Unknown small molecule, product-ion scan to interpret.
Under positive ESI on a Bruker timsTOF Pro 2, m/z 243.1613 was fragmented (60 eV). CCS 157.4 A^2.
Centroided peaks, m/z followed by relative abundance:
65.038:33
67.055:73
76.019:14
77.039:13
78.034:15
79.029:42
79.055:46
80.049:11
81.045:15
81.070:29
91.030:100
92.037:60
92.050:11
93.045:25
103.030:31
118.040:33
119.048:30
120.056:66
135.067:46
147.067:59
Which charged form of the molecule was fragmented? [M+H]+. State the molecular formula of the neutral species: C14H18N4. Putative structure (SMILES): Cc1cc(C#N)c(NCCC2=CCCCC2)nn1.
